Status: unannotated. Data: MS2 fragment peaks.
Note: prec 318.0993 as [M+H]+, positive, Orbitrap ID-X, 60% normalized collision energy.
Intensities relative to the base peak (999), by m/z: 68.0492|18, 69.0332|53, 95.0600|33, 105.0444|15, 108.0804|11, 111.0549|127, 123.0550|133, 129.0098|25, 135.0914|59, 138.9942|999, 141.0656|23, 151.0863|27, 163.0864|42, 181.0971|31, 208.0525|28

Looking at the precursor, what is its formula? C16H17ClN3O2+
Interpreted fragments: 138.9942 C7H4ClO+, 123.0550 C6H7N2O+, 111.0549 C5H7N2O+
Assigned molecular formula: C16H16ClN3O2
Groups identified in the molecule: amide, benzene ring, aryl chloride
Suggested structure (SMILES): Cc1ccc(=O)n(CC2CN(C(=O)c3ccccc3Cl)C2)n1
